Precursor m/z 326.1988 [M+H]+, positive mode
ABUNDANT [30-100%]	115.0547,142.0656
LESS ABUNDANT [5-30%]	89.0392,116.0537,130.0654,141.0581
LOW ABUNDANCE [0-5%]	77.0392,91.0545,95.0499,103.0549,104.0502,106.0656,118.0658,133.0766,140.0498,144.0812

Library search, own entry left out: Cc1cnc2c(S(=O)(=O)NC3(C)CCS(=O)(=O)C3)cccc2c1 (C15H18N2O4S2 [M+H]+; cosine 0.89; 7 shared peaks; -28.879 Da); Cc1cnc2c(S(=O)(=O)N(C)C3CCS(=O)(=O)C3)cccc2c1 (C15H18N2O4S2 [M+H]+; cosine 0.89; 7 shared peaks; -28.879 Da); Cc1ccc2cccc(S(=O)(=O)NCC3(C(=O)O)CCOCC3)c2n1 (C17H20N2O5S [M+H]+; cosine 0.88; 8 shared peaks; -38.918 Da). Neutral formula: C18H23N5O. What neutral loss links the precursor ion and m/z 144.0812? C8H14N4O. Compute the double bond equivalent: 10. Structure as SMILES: CN(C)Cc1cn(-c2ccc(CNC(=O)C=C3CCC3)cc2)nn1. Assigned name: 2-cyclobutylidene-N-[(4-{4-[(dimethylamino)methyl]-1H-1,2,3-triazol-1-yl}phenyl)methyl]acetamide. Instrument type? Bruker timsTOF Pro 2. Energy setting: 60 eV. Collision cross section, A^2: 199.5.
